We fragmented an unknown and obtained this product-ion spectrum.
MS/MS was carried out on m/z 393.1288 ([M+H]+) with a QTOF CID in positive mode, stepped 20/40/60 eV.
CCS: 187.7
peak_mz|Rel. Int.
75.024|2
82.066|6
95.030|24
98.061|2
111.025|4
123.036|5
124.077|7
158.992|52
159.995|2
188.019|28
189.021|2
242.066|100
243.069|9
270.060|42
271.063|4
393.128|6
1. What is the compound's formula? C19H21FN2O4S
2. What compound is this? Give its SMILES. COc1cccc(NC(=O)C2CCN(S(=O)(=O)c3ccccc3F)CC2)c1
